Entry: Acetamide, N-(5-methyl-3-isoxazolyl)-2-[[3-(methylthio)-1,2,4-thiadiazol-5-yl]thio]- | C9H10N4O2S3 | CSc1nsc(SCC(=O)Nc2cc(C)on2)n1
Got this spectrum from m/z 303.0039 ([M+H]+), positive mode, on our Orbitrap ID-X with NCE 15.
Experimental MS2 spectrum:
ProductMz | rel_int %
99.0553 | 10
139.0503 | 7
176.9612 | 3
194.9717 | 3
204.9561 | 100
303.0044 | 19
